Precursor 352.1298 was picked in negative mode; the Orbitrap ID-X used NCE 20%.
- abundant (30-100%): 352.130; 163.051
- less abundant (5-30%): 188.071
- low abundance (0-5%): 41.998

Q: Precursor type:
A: [M-H]-
Q: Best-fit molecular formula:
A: C19H19N3O4
Q: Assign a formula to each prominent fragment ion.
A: 188.071 C11H10NO2-, 163.051 C8H7N2O2-, 41.998 CNO-
Q: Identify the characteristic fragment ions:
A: 41.998 = cyanate
Q: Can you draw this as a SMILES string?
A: COc1cccc(N2CC(NC(=O)c3cccc(C(N)=O)c3)CC2=O)c1
